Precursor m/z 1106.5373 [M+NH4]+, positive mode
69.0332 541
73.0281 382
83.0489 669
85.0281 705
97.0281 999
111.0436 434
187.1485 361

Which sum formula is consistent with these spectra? C52H80O24
Compound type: Terpene glycosides
Compound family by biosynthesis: Terpenoids / Triterpenoids
Detected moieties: carboxylic acid; ester; alcohol; glycoside
Molecular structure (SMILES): CC1OC(OC2C(OC(=O)C34CCC(C)(C)CC3C3=CCC5C6(C)CC(O)C(OC7OC(C(=O)O)C(O)C(O)C7O)C(C)(C(=O)O)C6CCC5(C)C3(C)CC4)OCC(O)C2O)C(O)C(O)C1OC1OCC(O)C(O)C1O
Which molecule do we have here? 3-GluA-28-Xyl(1-4)Rha(1-2)Ara Medicagenic acid (NMR)
MS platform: Orbitrap ID-X
Energy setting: NCE 60
